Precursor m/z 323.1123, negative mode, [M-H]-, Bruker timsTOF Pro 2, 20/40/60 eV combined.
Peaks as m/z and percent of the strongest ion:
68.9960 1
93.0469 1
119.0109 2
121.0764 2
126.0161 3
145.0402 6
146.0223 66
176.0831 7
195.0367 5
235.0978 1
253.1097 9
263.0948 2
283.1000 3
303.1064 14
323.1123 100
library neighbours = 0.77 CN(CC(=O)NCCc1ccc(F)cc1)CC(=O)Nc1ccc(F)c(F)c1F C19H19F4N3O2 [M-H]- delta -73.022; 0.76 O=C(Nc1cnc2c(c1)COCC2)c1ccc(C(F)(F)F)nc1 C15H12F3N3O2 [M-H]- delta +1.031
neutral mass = 324.1198
candidate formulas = C15H15F3N4O (-0.7 ppm), C16H20O7 (-4.1 ppm), C12H24N2O4S2 (+5.6 ppm), C13H21FO8 (-7.6 ppm), C7H16F4N6O4 (+8.2 ppm); 54 CHNOPSFCl formulas within 10 ppm
formula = C15H15F3N4O
smiles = O=C(c1cnccc1C(F)(F)F)N1CCC(c2ccn[nH]2)CC1
name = 3-[4-(1H-pyrazol-5-yl)piperidine-1-carbonyl]-4-(trifluoromethyl)pyridine
